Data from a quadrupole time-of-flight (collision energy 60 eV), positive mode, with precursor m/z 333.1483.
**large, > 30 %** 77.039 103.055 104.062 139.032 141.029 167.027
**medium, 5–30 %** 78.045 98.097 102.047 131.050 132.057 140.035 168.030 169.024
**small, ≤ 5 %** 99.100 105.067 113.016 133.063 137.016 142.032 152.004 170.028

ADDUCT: [M+H]+
NEUTRAL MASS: 332.1404
DIAGNOSTIC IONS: 77.039 = phenyl
FORMULA: C17H21ClN4O
GROUPS: tertiary amine, benzene ring, piperidine, aryl chloride
SMILES: Clc1cc2c(c(CN3CCC(Cn4ccnn4)CC3)c1)OCC2
